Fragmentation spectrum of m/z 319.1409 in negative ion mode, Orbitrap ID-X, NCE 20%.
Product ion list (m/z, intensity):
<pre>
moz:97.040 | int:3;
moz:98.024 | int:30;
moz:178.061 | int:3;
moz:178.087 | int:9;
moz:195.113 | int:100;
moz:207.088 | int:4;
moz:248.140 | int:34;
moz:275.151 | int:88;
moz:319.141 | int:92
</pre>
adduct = [M-H]-
formula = C15H20N4O4
fragments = 275.151 C14H19N4O2-; 207.088 C9H11N4O2-; 195.113 C10H15N2O2-; 178.087 C10H12NO2-; 98.024 C4H4NO2-
smiles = O=C(O)Cn1cc(NC(=O)C2CC(=O)N(C3CCCC3)C2)cn1
